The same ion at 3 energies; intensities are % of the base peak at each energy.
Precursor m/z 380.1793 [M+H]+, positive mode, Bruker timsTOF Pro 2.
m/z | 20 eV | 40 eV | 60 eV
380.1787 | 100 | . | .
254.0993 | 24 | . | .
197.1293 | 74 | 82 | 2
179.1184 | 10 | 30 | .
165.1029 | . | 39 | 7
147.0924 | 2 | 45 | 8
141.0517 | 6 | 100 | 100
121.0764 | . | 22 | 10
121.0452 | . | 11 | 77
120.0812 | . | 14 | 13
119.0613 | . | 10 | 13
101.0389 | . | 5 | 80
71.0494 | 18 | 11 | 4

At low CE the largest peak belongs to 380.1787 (C19H24F2N3O3+); by high CE, 141.0517 (C8H7F2+) is largest.
1. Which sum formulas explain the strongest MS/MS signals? 254.0993 C13H14F2NO2+, 179.1184 C10H15N2O+, 141.0517 C8H7F2+, 121.0764 C7H9N2+, 121.0452 C8H6F+, 120.0812 C8H10N+, 101.0389 C8H5+, 71.0494 C4H7O+
2. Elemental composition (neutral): C19H23F2N3O3
3. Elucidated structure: COCCn1cc(C2OCCC2C(=O)NCCc2c(F)cccc2F)cn1
